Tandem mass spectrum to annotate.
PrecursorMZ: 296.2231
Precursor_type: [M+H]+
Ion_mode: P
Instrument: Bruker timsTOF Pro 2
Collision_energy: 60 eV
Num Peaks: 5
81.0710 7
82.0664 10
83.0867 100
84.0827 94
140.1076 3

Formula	C17H29NO3
Rdbe	4
Smiles	O=C(C1CCCCC1)N1CCC(OCC2CCCO2)CC1
